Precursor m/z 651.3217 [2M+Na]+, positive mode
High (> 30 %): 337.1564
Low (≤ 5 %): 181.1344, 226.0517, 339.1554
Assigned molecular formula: C15H26N2O3S
Which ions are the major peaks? 226.0517 C8H13NNaO3S+
Hydrogen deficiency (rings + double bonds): 4
Which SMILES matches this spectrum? O=C(NCCS(=O)(=O)CC1CCC1)N1CC2CCCC2C1
MS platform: Bruker timsTOF Pro 2
Energy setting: stepped 20/40/60 eV
CCS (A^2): 253.2
